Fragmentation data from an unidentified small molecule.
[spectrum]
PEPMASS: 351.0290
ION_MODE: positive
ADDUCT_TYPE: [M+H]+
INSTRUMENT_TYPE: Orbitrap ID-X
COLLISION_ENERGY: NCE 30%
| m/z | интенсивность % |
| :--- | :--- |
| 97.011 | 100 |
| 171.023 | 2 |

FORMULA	C15H14N2O2S3
SMILES	c1(CN(Cc2ccccn2)S(=O)(=O)c2cccs2)ccsc1
